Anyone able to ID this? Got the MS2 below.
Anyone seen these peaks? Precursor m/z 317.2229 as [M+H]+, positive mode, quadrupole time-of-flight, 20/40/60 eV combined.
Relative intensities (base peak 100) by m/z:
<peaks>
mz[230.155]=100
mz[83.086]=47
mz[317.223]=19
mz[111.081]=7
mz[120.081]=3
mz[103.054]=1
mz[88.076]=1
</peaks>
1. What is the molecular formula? C19H28N2O2
2. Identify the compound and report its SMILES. CCC1(C(=O)NCC(c2ccccc2)N2CCOCC2)CCC1
3. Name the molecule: 1-ethyl-N-[2-(morpholin-4-yl)-2-phenylethyl]cyclobutane-1-carboxamide
